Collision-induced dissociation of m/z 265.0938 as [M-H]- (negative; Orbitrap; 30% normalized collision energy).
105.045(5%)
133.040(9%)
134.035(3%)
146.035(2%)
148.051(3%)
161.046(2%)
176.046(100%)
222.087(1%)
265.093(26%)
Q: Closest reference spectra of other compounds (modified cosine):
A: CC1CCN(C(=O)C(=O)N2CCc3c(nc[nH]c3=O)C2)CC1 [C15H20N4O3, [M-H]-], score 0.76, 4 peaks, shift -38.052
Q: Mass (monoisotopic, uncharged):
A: 266.1015
Q: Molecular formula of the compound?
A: C11H14N4O4
Q: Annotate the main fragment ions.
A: 176.046 C8H6N3O2-, 133.040 C7H5N2O-
Q: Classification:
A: Organoheterocyclic compounds / Pyrrolopyrimidines
Q: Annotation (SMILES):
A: O=c1nc[nH]c2c(C3NC(CO)C(O)C3O)c[nH]c12
Q: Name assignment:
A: Forodesine
